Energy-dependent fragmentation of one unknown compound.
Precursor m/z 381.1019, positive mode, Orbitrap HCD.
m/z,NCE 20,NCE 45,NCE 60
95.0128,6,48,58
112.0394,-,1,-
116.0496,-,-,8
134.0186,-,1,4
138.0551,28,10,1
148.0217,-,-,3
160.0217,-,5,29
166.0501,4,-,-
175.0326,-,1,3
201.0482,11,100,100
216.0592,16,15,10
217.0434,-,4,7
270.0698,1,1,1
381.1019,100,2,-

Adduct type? [M+H]+
Interpreted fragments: 216.0592 C11H10N3S+; 160.0217 C9H6NS+; 138.0551 C7H8NO2+; 95.0128 C5H3O2+
Give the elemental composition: C19H16N4O3S
Proposed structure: Cc1nc(-c2ccc(-c3noc(C(C)NC(=O)c4ccco4)n3)cc2)cs1
Proposed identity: N-(1-{3-[4-(2-METHYL-1,3-THIAZOL-4-YL)PHENYL]-1,2,4-OXADIAZOL-5-YL}ETHYL)FURAN-2-CARBOXAMIDE
